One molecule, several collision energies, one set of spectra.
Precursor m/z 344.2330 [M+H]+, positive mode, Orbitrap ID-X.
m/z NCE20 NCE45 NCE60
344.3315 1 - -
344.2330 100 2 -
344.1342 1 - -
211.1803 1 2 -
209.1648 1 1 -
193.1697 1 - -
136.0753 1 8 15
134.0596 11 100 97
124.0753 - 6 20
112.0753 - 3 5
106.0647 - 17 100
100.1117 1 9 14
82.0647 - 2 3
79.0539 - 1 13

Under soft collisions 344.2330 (C20H30N3O2+) leads; under hard collisions 106.0647 (C7H8N+) leads.
{"fragments": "136.0753 C8H10NO+; 134.0596 C8H8NO+; 124.0753 C7H10NO+; 106.0647 C7H8N+; 100.1117 C6H14N+; 79.0539 C6H7+", "formula": "C20H29N3O2", "smiles": "Cc1ccc(C(=O)N2CCC(C(=O)N3CCC(C)CC3)CC2)c(C)n1"}
